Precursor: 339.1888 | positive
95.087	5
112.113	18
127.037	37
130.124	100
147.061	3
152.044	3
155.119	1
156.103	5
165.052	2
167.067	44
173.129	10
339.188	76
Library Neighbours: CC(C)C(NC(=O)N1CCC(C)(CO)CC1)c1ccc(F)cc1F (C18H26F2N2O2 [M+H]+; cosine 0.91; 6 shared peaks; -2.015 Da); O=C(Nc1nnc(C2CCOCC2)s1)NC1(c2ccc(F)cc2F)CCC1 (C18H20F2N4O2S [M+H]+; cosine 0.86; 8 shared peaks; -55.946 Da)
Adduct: [M+H]+
Neutral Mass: 338.1806
Formula: C18H24F2N2O2
Fragments: 167.067 C10H9F2+; 130.124 C7H16NO+; 127.037 C7H5F2+
Smiles: CC1CC(CO)CN(C(=O)NC2CCCc3c(F)cc(F)cc32)C1
Instrument: Bruker timsTOF Pro 2
Collision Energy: 20/40/60 eV combined
Ccs: 178.9
